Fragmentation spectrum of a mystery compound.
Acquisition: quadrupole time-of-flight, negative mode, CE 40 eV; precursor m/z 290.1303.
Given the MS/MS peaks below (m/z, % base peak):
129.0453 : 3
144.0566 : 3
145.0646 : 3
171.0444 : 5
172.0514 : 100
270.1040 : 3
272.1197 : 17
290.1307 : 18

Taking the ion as [M-H]-, the neutral mass is 290.1303 + 1.0073 = 291.1376 Da.
Within 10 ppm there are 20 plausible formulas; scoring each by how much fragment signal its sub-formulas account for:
C18H17N3O +1.4 ppm, 97%
C15H18FN3O2 -2.5 ppm, 97%
C8H15F2N9O +2.8 ppm, 93%
C10H21N5O3S +3.7 ppm, 92%
Tie-break: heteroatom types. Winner C18H17N3O (+1.4 ppm, RDBE 12); runner-up C15H18FN3O2 needs more element kinds.
My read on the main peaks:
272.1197 C18H14N3-, loss of water (H2O)
172.0514 C9H6N3O-, loss of C9H10
129.0453 C8H5N2-, loss of C10H11NO
Q: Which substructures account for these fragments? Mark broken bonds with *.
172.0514 *C(=O)Nc1ccc(C)c2cn[nH]c12
129.0453 *c1ccc(C)c2cn[nH]c12
The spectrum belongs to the C18H17N3O compound Cc1ccc(NC(=O)c2ccc3c(c2)CCC3)c2[nH]ncc12.
